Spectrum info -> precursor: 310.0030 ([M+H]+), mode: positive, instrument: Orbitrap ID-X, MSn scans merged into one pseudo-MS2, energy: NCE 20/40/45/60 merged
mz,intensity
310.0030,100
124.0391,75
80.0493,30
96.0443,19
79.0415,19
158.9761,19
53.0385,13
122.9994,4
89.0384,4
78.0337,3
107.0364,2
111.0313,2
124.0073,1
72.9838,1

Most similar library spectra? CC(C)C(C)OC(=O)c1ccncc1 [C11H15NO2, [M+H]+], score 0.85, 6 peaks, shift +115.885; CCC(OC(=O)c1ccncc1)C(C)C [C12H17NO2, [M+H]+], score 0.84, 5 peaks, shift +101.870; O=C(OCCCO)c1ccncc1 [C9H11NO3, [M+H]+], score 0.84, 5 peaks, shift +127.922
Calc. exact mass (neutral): 308.9959
Give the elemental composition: C14H9Cl2NO3
Product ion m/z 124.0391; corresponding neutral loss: C8H4Cl2O
Compound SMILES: O=C(COC(=O)c1ccncc1)c1ccc(Cl)c(Cl)c1
